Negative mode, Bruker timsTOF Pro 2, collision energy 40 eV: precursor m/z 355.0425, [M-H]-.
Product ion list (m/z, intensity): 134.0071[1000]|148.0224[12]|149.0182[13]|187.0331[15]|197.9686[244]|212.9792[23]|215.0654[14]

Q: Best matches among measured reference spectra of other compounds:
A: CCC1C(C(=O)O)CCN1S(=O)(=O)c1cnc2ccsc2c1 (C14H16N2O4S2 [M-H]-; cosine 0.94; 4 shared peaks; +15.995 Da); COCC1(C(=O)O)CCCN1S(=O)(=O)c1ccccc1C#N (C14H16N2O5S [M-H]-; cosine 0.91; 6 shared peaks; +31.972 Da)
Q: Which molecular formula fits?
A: C14H16N2O5S2
Q: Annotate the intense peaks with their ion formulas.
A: 197.9686 C7H4NO2S2-, 134.0071 C7H4NS-
Q: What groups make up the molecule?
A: carboxylic acid, methoxy, sulfonamide, pyridine, pyrrolidine, thiophene
Q: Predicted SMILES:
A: c12ccsc1cc(S(=O)(=O)N1CCCC1(COC)C(=O)O)cn2
